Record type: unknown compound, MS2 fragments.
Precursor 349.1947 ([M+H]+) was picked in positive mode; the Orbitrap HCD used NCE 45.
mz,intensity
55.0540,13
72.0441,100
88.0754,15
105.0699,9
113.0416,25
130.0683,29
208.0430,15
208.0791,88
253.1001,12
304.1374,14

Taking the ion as [M+H]+, the neutral mass is 349.1947 - 1.0073 = 348.1874 Da.
Got 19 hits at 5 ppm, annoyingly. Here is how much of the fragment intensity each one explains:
C19H28N2O2S +0.8 ppm, 100%
C11H24N8O5 +1.3 ppm, 83%
C9H26F2N8O2S +1.9 ppm, 85%
C16H29FN2O3S -2.5 ppm, 64%
C14H29ClN6S +3.2 ppm, 55%
Best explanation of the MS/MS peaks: C19H28N2O2S (+0.8 ppm, RDBE 7).
Fragment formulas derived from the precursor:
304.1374 C17H22NO2S+, loss of dimethylamine or ethylamine (C2H7N)
253.1001 C12H17N2O2S+, loss of C7H12
208.0791 C11H14NOS+, loss of C8H15NO
208.0430 C10H10NO2S+, loss of C9H19N
72.0441 C3H6NO+, loss of C16H23NOS
55.0540 C4H7+, loss of C15H22N2O2S
Substructure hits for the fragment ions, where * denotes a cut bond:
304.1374 *C(=O)c1cc2c(s1)CCC(C(=O)NC1CCCCCC1)C2
253.1001 *NC(=O)C1CCc2sc(C(=O)N(C)C)cc2C1
208.0791 *C1CCc2sc(C(=O)N(C)C)cc2C1
208.0430 *NC(=O)C1CCc2sc(C(*)=O)cc2C1
Structure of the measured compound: N5-CYCLOHEPTYL-N2,N2-DIMETHYL-4,5,6,7-TETRAHYDRO-1-BENZOTHIOPHENE-2,5-DICARBOXAMIDE, C19H28N2O2S, CN(C)C(=O)c1cc2c(s1)CCC(C(=O)NC1CCCCCC1)C2.
